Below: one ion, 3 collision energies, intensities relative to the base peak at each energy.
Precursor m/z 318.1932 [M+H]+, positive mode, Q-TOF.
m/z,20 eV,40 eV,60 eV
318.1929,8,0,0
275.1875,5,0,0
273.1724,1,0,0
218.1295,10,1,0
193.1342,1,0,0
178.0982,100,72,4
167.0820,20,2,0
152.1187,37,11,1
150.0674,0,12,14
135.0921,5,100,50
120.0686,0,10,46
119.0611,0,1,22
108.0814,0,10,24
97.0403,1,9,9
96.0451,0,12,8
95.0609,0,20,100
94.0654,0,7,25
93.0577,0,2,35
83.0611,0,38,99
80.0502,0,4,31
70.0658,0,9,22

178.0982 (C9H12N3O+) rules the low-energy spectrum, and 95.0609 (C5H7N2+) rules the high-energy one.
1. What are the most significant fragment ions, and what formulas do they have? 178.0982 C9H12N3O+; 167.0820 C8H11N2O2+; 152.1187 C8H14N3+; 150.0674 C7H8N3O+; 135.0921 C8H11N2+; 120.0686 C7H8N2+; 119.0611 C7H7N2+; 108.0814 C7H10N+
2. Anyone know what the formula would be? C16H23N5O2
3. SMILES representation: Cc1cnn(C2CCN(C(=O)Nc3c(C)noc3C(C)C)C2)c1
